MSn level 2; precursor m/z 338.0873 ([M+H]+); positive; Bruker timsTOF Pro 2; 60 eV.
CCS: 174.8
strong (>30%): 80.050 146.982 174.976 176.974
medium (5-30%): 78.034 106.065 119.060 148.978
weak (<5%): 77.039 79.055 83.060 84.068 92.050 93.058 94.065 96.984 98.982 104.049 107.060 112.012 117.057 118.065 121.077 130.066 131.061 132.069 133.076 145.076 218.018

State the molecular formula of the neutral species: C16H14ClF2N3O. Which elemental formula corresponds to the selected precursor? C16H15ClF2N3O+. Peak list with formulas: 174.976 C7H2ClF2O+; 146.982 C6H2ClF2+; 80.050 C5H6N+. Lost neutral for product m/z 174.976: C9H13N3. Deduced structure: O=C(c1cc(F)c(Cl)cc1F)N1CCNC(c2cccnc2)C1. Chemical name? 1-(4-chloro-2,5-difluorobenzoyl)-3-(pyridin-3-yl)piperazine.
